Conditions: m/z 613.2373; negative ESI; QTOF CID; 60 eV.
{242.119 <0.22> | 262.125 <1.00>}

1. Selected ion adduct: [2M-H]-
2. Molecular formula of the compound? C16H18FNO4
3. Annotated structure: O=C(O)c1cc2c(cc1F)CCN(C(=O)C1CCOCC1)C2
